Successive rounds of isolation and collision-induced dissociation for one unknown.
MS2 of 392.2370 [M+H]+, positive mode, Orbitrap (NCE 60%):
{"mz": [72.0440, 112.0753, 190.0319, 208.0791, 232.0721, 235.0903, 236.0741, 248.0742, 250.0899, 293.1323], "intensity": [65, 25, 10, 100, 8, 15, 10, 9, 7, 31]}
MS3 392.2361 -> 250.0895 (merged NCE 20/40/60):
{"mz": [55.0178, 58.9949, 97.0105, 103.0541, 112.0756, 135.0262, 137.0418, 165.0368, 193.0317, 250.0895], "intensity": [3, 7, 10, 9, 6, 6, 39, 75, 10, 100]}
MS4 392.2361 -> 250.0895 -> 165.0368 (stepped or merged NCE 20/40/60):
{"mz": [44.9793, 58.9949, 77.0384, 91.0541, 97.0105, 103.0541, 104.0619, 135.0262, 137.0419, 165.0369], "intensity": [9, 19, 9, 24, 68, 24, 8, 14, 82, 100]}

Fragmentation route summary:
C21H34N3O2S+ -(C8H18N2)-> C13H16NO2S+ -(C4H7NO)-> C9H9OS+
1. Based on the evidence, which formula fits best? C21H33N3O2S
2. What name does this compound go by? N2,N2-DIMETHYL-N5-[3-(4-METHYLPIPERIDIN-1-YL)PROPYL]-4,5,6,7-TETRAHYDRO-1-BENZOTHIOPHENE-2,5-DICARBOXAMIDE
3. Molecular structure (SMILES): C(CCN1CCC(C)CC1)NC(=O)C1CCc2sc(C(=O)N(C)C)cc2C1
